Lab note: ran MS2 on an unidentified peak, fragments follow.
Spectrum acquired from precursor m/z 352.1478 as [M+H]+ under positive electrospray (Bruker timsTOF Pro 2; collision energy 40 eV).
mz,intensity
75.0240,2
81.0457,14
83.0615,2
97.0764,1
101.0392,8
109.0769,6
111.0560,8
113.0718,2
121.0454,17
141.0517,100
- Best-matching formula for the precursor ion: C17H20F2N3O3+
- Going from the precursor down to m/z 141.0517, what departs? C9H13N3O3
- State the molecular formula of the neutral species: C17H19F2N3O3
- Substructures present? amide; benzene ring; aryl fluoride
- Structure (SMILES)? CCc1noc(COC2CN(C(=O)C(C)c3c(F)cccc3F)C2)n1
